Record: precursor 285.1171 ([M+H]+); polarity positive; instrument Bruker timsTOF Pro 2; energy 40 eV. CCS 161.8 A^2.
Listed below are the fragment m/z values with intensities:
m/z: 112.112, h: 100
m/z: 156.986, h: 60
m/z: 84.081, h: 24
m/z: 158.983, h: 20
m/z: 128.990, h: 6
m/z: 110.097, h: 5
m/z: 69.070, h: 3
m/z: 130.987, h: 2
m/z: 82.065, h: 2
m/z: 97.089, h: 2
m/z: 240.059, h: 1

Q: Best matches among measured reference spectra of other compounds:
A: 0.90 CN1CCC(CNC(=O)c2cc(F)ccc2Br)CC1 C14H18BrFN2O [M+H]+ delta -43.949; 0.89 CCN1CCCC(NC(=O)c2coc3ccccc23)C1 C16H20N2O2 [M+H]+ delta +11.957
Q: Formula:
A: C14H18ClFN2O
Q: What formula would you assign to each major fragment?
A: 156.986 C7H3ClFO+; 128.990 C6H3ClF+; 112.112 C7H14N+; 110.097 C7H12N+; 84.081 C5H10N+; 69.070 C5H9+
Q: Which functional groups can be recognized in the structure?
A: amide; tertiary amine; benzene ring; piperidine; aryl fluoride; aryl chloride
Q: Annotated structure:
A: CCN1CCC(NC(=O)c2ccc(F)cc2Cl)CC1
